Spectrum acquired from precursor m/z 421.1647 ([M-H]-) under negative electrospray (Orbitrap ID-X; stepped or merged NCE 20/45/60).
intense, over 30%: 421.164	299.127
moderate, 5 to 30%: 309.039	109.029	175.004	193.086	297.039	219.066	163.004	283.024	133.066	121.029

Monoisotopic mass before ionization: 422.1729
What's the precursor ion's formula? C25H25O6-
Composition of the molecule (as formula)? C25H26O6
What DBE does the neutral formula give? 13
Functional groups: phenol; benzene ring; prenyl
Can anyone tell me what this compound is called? Mulberrin
Structure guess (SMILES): C(Cc1c(-c2ccc(O)cc2O)oc2c(CC=C(C)C)c(O)cc(O)c2c1=O)=C(C)C
